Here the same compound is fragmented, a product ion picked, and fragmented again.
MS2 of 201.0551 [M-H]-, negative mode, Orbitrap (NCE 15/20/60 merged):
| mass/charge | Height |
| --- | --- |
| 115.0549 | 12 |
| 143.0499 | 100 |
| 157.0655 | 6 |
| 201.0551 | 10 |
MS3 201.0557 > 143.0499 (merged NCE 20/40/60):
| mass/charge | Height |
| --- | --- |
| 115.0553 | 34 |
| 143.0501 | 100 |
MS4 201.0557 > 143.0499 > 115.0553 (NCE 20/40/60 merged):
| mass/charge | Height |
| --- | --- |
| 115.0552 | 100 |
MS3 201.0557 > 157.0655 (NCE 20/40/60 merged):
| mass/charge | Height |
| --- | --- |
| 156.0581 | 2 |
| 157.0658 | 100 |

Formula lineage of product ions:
C12H9O3- -(C2H2O2)-> C10H7O- -(CO)-> C9H7-
C12H9O3- -(CO2)-> C11H9O-
{"formula": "C12H10O3", "class": "Benzene and substituted derivatives / Phenoxyacetic acid derivatives", "smiles": "O=C(O)COc1ccc2ccccc2c1", "name": "2-Naphthoxyacetic acid"}
